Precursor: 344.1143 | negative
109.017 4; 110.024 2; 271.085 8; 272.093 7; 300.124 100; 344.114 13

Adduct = [M-H]-
Formula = C18H19NO6
Smiles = CCOc1cc2c(cc1CNC(=O)c1ccc(C(=O)O)o1)OC(C)C2
Name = 5-{[(5-ethoxy-2-methyl-2,3-dihydro-1-benzofuran-6-yl)methyl]carbamoyl}furan-2-carboxylic acid
Instrument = Orbitrap ID-X
Collision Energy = NCE 15
